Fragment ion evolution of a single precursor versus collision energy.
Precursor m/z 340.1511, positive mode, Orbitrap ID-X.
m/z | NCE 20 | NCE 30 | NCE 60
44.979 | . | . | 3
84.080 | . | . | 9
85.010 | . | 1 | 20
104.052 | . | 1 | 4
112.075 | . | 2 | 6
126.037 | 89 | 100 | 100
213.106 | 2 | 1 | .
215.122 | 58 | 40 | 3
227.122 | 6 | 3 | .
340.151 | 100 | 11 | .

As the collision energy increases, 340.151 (C16H26N3OS2+) gives way to 126.037 (C6H8NS+) as the dominant ion.
adduct	[M+H]+
formula	C16H25N3OS2
smiles	Cc1nc(C)c(CN2CCCC(C(=O)N3CCSCC3)C2)s1
